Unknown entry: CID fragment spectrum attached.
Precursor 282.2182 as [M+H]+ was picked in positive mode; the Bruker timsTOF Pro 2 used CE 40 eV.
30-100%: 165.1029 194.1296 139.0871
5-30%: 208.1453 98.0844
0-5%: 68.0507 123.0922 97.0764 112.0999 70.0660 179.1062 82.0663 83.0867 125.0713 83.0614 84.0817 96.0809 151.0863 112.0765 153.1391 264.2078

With [M+H]+ as the ion type, we get M = 282.2182 - 1.0073 = 281.2109.
5 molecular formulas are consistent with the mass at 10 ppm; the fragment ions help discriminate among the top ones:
C8H27N9S -0.3 ppm, 5%
C12H28FN3O3 -1.9 ppm, 0%
C15H27N3O2 +2.1 ppm, 95%
C10H28ClN7 +5.2 ppm, 40%
C8H24FN9O +7.6 ppm, 76%
A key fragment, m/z 153.1391, matches C9H17N2+ derived from C15H27N3O2 and has no counterpart in C8H24FN9O.
Top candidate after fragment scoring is C15H27N3O2 at +2.1 ppm with RDBE 4.
Interpretation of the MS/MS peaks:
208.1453 C11H18N3O+, loss of C4H10O
194.1296 C10H16N3O+, loss of C5H12O
165.1029 C9H13N2O+, loss of C6H15NO
139.0871 C7H11N2O+, loss of C8H17NO
98.0844 C5H10N2+, loss of C10H18NO2
Bond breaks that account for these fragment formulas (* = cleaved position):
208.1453 *C(*)CN1CCN(C(=O)C(C)(C)C#N)CC1
194.1296 *CN1CCN(C(=O)C(C)(C)C#N)CC1
165.1029 *CCN(CC*)C(=O)C(C)(C)C#N
98.0844 *CN1CCN(*)CC1
Verdict: CC(C)(C#N)C(=O)N1CCN(CC(O)C(C)(C)C)CC1 (formula C15H27N3O2).
